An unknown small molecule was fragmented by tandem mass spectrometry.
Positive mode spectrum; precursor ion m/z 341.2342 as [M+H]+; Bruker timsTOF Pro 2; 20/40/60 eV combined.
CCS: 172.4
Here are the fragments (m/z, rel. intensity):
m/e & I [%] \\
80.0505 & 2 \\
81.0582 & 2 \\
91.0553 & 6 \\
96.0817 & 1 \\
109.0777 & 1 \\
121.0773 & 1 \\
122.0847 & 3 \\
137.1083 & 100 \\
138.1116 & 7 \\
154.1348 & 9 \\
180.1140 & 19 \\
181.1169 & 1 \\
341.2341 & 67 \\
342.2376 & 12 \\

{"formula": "C20H28N4O", "smiles": "c1ccc(C2CC(CNC(=O)NCCc3c(C)nn(C)c3C)C2)cc1"}
